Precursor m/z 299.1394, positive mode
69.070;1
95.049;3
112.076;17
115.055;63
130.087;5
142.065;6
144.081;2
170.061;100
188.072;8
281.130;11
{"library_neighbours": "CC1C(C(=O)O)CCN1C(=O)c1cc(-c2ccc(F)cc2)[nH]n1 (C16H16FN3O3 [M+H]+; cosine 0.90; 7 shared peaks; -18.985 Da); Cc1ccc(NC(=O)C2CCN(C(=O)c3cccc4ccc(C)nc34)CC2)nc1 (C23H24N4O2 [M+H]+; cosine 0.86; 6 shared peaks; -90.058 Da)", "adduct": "[M+H]+", "formula": "C17H18N2O3", "precursor_ion": "C17H19N2O3+", "neutral_losses": "H2O (water) to 281.130", "smiles": "O=C(NC1CCCC1C(=O)O)c1ccc(-c2ccccc2)[nH]1", "instrument": "Bruker timsTOF Pro 2", "collision_energy": "stepped 20/40/60 eV", "ccs": "173.4"}
